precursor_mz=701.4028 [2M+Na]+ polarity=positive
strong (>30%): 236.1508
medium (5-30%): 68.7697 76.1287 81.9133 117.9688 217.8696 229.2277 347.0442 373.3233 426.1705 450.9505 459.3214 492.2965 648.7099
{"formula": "C19H25N5O", "smiles": "O=C(NCc1c(C)cc(C)cc1C)N1CCN(c2ncccn2)CC1", "instrument": "Bruker timsTOF Pro 2", "collision_energy": "60 eV", "ccs": "244.6"}
